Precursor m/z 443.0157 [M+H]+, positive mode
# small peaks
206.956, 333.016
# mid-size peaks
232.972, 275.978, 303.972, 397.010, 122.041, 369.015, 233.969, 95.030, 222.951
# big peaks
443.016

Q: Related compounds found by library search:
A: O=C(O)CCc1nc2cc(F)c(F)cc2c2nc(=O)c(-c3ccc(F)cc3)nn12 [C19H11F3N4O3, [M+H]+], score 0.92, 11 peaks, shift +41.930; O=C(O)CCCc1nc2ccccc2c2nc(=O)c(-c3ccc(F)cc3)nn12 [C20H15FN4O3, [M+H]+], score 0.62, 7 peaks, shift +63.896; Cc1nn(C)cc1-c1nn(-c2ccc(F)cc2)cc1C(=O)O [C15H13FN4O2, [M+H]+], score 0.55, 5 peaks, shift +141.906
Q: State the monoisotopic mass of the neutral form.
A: 442.0077
Q: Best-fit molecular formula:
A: C19H12BrFN4O3
Q: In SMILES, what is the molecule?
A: O=C(O)CCc1nc2ccc(Br)cc2c2nc(=O)c(-c3ccc(F)cc3)nn12
Q: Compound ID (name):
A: 3-[10-bromo-3-(4-fluorophenyl)-2-oxo-2H-[1,2,4]triazino[2,3-c]quinazolin-6-yl]propanoic acid
Q: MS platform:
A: Bruker timsTOF Pro 2
Q: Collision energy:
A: stepped 20/40/60 eV
Q: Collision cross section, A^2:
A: 192.1
